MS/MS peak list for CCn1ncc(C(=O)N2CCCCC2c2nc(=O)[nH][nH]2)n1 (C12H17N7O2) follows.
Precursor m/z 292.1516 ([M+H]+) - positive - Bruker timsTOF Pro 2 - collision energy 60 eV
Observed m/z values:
69.008(18) (C2HN2O+)
84.080(2) (C5H10N+)
96.020(100) (C3H2N3O+)
98.035(4) (C3H4N3O+)
124.051(35) (C5H6N3O+)
Ion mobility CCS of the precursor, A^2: 166.4
